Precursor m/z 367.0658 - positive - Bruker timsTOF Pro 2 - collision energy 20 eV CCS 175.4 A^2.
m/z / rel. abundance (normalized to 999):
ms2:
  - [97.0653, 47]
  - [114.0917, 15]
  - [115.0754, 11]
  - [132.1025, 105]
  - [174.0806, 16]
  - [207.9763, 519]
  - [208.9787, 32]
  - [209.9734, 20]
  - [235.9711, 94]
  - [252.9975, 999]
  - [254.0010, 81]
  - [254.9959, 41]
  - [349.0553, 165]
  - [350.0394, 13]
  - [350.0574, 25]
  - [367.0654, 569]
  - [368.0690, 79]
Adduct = [M+H]+
Fragments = 349.0553 C16H18BrN2O2+, 252.9975 C10H10BrN2O+, 235.9711 C10H7BrNO+, 207.9763 C9H7BrN+, 132.1025 C6H14NO2+, 97.0653 C6H9O+
Formula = C16H19BrN2O3
Rdbe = 8
Smiles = O=C(Cc1c[nH]c2cc(Br)ccc12)NC1(CO)CCOCC1
